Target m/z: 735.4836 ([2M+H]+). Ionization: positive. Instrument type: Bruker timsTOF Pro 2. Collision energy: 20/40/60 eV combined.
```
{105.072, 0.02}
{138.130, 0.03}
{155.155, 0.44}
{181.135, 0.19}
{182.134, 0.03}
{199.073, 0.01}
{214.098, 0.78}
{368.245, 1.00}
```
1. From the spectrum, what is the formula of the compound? C21H29N5O
2. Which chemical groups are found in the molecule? secondary amine, urea, benzene ring, piperidine, pyrrolidine, pyrazole
3. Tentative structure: Cc1ccc(-n2cc(NC(=O)N3CCC(C4CCNC4)CC3)cn2)c(C)c1
